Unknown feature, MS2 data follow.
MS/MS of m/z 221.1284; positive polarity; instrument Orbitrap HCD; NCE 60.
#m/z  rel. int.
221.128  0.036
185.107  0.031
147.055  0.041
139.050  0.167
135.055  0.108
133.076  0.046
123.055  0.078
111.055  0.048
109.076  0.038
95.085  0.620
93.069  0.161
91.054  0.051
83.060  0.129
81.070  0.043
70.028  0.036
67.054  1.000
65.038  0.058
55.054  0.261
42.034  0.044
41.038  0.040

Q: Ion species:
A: [M+H]+
Q: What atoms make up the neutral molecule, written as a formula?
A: C12H16N2O2
Q: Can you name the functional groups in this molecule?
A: carboxylic acid, pyrazole
Q: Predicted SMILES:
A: Cn1cc(C(=O)O)c(C2CC3CCC2C3)n1
